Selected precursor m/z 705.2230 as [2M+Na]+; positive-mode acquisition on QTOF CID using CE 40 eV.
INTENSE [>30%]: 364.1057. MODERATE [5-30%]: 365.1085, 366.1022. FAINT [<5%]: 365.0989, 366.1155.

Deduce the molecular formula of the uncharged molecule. C13H19N5O4S
What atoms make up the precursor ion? C26H38N10NaO8S2+
